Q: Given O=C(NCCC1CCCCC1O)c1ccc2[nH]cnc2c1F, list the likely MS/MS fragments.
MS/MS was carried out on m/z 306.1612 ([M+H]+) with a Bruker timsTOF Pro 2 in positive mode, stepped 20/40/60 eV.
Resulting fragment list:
STRONG (above 30% of base peak)	163.032 [C8H4FN2O+]
MEDIUM (5-30%)	288.151 [C16H19FN3O+] 135.036 [C7H4FN2+] 192.058 [C9H7FN3O+] 180.058 [C8H7FN3O+] 108.025
WEAK (below 5%)	137.052 [C7H6FN2+]
Collision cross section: 172.9
